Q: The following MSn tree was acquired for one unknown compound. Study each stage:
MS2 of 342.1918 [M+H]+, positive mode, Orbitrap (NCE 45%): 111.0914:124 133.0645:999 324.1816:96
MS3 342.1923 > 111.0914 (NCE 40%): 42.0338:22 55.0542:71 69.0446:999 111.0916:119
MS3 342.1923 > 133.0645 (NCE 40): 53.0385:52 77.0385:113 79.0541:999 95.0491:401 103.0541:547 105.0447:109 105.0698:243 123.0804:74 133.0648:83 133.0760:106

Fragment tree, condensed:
C18H24N5O2+ -(C9H15N5O)-> C9H9O+
- Which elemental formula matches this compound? C18H23N5O2
- Give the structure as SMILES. CCc1ccc(C(=O)NCc2nc(OC)nc(N3CCCC3)n2)cc1
